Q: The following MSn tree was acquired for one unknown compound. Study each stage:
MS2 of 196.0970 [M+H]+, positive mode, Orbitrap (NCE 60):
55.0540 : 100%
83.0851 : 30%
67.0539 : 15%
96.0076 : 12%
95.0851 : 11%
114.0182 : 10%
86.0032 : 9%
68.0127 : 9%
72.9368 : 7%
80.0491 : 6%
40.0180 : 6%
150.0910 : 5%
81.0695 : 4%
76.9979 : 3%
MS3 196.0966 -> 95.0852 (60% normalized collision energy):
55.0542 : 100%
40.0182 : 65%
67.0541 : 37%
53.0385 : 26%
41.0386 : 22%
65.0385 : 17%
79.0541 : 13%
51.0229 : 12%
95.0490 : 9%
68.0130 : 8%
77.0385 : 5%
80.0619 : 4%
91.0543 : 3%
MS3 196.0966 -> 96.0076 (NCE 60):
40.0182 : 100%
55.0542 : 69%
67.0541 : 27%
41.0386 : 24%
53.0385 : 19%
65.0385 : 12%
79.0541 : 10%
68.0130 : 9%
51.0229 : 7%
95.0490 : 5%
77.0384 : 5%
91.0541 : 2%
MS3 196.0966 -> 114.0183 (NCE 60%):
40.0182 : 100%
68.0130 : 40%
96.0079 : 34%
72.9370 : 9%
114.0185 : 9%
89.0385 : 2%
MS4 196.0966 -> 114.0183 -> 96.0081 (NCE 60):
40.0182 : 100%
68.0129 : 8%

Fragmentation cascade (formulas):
C10H14NO3+ -(C6H12O)-> C4H2NO2+
C10H14NO3+ -(C6H10)-> C4H4NO3+ -(H2O)-> C4H2NO2+
1. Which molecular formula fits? C10H13NO3
2. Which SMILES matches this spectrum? O=C(O)c1coc(C2CCCCC2)n1
